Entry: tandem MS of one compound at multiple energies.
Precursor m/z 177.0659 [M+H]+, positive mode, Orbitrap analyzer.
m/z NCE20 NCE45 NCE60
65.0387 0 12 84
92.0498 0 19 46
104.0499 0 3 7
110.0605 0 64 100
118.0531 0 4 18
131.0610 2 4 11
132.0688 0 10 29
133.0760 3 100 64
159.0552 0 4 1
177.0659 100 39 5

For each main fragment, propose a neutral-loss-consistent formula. 133.0760 C8H9N2+, 132.0688 C8H8N2+, 131.0610 C8H7N2+, 118.0531 C7H6N2+. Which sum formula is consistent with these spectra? C9H8N2O2. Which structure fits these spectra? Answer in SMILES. Cc1ccn2c(C(=O)O)cnc2c1.
